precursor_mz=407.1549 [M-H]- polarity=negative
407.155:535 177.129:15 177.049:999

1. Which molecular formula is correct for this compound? C22H24N4O2S
2. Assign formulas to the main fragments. 177.049 C9H9N2S-
3. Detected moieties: lactam; urea; benzene ring; thiazole
4. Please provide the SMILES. CCc1ccc2nc(NC(=O)NCC3CC(=O)N(Cc4ccccc4)C3)sc2c1
5. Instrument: Bruker timsTOF Pro 2
6. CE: 20 eV
7. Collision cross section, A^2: 203.3
